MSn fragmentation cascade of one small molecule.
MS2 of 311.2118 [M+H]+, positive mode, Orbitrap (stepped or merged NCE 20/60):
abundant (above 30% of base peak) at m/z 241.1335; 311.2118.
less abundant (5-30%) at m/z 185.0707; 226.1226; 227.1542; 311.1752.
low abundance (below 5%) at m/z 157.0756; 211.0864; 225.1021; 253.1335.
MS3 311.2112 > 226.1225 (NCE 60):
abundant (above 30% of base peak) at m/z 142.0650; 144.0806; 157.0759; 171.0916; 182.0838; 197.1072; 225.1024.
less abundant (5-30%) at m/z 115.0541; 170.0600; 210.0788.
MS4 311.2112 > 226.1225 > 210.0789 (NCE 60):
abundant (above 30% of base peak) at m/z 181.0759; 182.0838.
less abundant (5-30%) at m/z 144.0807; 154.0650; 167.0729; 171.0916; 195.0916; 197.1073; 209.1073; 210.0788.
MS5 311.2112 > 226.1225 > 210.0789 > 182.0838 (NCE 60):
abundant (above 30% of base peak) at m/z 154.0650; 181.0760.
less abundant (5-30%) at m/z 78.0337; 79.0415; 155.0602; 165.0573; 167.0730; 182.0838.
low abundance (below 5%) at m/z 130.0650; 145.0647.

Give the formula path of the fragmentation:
C20H27N2O+ -(C5H11N)-> C15H16NO+
What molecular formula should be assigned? C20H26N2O
Suggested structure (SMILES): CCCCCNc1c2c(nc3ccccc13)CC(C)(C)CC2=O
